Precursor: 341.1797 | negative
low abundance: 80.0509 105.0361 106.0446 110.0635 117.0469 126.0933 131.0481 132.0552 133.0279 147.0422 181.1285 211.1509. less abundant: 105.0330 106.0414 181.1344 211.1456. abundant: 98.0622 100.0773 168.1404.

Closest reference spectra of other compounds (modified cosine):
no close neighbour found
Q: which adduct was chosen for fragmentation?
[M-H]-
Determine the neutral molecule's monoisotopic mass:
342.1867
Deduce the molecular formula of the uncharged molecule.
C16H24F2N4O2
Deduced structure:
n1ccn(C(F)F)c1CNC(=O)C1CCCN(C(=O)C(C)(C)C)C1
Instrument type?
Bruker timsTOF Pro 2
Which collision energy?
60 eV
Collision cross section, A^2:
181.0
